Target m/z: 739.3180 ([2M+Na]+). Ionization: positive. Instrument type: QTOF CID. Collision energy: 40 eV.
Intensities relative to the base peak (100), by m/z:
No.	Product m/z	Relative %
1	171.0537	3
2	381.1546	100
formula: C18H22N4O4
smiles: COc1ccccc1-c1noc(C(C)NC(=O)N2CC3CCC(C2)O3)n1
